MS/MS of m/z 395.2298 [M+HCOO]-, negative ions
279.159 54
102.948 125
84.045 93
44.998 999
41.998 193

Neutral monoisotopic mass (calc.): 350.2318. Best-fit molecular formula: C18H30N4O3. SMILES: CCc1onc(C)c1NC(=O)NCC1(N2CCOCC2)CCCCC1. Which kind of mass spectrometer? Orbitrap ID-X. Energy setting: NCE 60.
